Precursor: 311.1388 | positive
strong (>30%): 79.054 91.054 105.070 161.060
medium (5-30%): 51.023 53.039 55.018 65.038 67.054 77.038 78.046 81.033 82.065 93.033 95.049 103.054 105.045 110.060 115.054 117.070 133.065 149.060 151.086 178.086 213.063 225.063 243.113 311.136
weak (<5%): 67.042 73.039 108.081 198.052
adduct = [M+H]+
candidate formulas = C8H16F2N8O3 (+0.6 ppm), C18H18N2O3 (-0.7 ppm), C14H22F3O2P (+1.8 ppm), C11H24ClN4O2P (-3.3 ppm), C18H21ClF2 (+5.0 ppm); 21 CHNOPSFCl formulas within 5 ppm
formula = C18H18N2O3
groups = urea, benzene ring, furan
smiles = O=C(NCc1ccccc1)NCC(c1ccco1)c1ccco1
instrument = Orbitrap ID-X, MSn scans merged into one pseudo-MS2
collision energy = merged NCE 15/20/30/40/60
